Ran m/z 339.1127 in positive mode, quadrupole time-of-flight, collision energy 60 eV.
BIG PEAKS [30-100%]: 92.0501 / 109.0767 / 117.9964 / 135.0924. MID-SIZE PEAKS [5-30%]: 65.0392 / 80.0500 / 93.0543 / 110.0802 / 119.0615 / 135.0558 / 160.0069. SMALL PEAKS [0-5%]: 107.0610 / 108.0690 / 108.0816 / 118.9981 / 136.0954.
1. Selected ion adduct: [M+H]+
2. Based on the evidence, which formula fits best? C14H18N4O4S
3. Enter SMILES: Cc1cccc(NC(=O)C(C)NS(=O)(=O)c2c(C)noc2C)n1
